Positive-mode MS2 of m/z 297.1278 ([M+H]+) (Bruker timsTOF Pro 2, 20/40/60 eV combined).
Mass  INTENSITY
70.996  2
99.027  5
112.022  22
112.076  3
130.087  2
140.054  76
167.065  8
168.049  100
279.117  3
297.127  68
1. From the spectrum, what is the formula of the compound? C14H20N2O3S
2. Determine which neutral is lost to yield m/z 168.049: C6H11NO2
3. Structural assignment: Cc1nc(CCCC(=O)NC2CCC(C(=O)O)C2)cs1
